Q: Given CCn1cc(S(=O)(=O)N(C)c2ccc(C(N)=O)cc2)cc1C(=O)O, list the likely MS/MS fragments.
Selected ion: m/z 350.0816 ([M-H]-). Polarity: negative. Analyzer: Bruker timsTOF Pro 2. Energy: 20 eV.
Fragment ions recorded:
mz  height
148.065  5.2
173.039  2.0
278.060  47.1
306.092  100.0
350.084  13.9
